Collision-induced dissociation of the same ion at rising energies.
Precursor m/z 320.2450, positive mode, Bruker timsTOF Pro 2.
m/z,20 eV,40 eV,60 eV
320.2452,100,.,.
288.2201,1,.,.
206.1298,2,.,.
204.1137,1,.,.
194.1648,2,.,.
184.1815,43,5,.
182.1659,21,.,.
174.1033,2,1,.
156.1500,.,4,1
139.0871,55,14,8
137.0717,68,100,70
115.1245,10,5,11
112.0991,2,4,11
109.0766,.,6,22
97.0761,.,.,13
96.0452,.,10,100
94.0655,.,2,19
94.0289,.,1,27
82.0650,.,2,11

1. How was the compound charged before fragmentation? [M+H]+
2. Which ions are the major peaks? 184.1815 C10H22N3+; 182.1659 C10H20N3+; 139.0871 C7H11N2O+; 137.0717 C7H9N2O+; 115.1245 C6H15N2+; 112.0991 C6H12N2+; 109.0766 C6H9N2+; 97.0761 C5H9N2+
3. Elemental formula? C17H29N5O
4. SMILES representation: c1(C)nc(OC)ncc1CN1CCC(N2CCN(CC)CC2)C1
5. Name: 5-{[3-(4-ethylpiperazin-1-yl)pyrrolidin-1-yl]methyl}-2-methoxy-4-methylpyrimidine
